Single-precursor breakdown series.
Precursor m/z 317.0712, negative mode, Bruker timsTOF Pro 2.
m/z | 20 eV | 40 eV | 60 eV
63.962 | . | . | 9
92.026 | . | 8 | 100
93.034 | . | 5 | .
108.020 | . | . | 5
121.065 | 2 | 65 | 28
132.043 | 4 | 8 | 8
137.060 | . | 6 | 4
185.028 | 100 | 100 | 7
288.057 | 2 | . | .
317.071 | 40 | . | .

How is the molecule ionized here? [M-H]-. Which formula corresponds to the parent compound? C14H14N4O3S. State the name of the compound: N-(1H-1,2,3-benzotriazol-5-yl)-3-ethoxybenzene-1-sulfonamide. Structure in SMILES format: O=S(=O)(Nc1ccc2[nH]nnc2c1)c1cccc(OCC)c1.
